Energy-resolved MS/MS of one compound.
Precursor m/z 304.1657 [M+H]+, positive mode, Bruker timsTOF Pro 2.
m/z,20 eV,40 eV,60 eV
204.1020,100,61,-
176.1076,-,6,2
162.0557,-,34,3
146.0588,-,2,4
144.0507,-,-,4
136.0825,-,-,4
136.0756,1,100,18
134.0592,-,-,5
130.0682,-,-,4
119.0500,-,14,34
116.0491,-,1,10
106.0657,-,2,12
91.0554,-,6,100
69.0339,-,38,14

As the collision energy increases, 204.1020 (C12H14NO2+) gives way to 91.0554 (C7H7+) as the dominant ion.
Formula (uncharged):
C16H21N3O3
Structure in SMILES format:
O=C1Nc2ccc(C(C)NC(=O)NC3CC3)cc2OC1CC
